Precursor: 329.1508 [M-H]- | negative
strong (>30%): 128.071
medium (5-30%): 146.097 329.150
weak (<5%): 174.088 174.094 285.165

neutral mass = 330.1580
formula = C18H22N2O4
fragments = 146.097 C10H12N-; 128.071 C6H10NO2-
groups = carboxylic acid; amide; lactam; benzene ring; pyrrolidine
smiles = C1(C(=O)N2CCC(C)(C(=O)O)C2)CCN(c2ccc(C)cc2)C1=O
instrument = Bruker timsTOF Pro 2
collision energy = stepped 20/40/60 eV
ccs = 259.1
